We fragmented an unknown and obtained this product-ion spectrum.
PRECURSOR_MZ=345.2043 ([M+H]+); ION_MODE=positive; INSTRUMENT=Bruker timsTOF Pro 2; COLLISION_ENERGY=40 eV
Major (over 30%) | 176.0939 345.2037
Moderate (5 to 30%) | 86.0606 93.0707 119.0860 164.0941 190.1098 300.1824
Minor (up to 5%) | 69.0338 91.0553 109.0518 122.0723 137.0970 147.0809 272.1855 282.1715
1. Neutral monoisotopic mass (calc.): 344.1961
2. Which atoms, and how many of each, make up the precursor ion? C17H25N6O2+
3. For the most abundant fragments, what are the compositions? 300.1824 C16H22N5O+, 176.0939 C8H10N5+, 164.0941 C7H10N5+
4. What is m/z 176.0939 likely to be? C8H10N5+
5. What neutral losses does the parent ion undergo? CH3NO (formamide (or NH3 + CO)) to 300.1824
6. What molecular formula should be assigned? C17H24N6O2
7. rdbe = 9
8. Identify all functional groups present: amide, aniline nitrogen, piperidine, pyrimidine
9. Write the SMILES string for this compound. Cc1nc2ncnn2c(N2CCC(C3CCC(C(N)=O)O3)CC2)c1C
